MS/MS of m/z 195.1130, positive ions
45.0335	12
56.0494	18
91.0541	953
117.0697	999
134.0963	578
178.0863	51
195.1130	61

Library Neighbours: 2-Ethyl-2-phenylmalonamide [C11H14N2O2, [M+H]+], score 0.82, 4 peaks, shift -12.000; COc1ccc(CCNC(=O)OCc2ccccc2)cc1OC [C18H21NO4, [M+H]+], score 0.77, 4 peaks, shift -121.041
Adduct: [M+H]+
Candidate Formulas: C10H14N2O2 (+1.0 ppm), C7H15FN2O3 (-4.9 ppm)
Formula: C10H14N2O2
Diagnostic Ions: 91.0541 = benzyl/tropylium
Name: Solriamfetol
Smiles: NC(=O)OCC(N)Cc1ccccc1
Instrument: Orbitrap ID-X
Collision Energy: 20% (normalized)
